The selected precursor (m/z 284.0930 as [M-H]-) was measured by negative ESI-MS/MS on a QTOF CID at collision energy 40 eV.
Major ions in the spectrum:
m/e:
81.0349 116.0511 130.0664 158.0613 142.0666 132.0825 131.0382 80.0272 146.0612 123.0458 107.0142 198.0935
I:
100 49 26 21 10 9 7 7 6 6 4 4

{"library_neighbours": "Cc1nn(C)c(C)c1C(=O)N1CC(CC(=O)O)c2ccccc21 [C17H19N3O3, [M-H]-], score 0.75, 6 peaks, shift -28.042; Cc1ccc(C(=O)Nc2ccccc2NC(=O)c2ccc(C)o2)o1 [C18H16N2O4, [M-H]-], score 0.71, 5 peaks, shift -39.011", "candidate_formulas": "C16H15NO4 (+0.6 ppm), C9H12F5N5 (-3.5 ppm), C10H16N5O3P (+4.2 ppm), C6H14ClF2N9 (-9.1 ppm); 31 CHNOPSFCl formulas within 10 ppm", "formula": "C16H15NO4", "smiles": "Cc1ccc(C(=O)N2CC(CC(=O)O)c3ccccc32)o1"}
